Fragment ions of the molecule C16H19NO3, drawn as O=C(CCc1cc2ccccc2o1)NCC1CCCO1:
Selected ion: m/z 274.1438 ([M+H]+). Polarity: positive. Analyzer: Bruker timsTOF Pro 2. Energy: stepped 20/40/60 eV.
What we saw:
# big peaks
102.092 [C5H12NO+] / 131.050 [C9H7O+] / 274.144 [C16H20NO3+]
# mid-size peaks
77.039 [C6H5+] / 85.065 [C5H9O+] / 103.055 [C8H7+]
